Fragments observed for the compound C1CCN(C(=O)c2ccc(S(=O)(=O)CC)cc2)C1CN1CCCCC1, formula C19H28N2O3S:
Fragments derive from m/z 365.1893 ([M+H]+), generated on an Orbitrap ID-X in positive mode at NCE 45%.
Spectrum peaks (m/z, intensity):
280.100	100
197.027	27
252.069	15
187.099	8
121.028	5
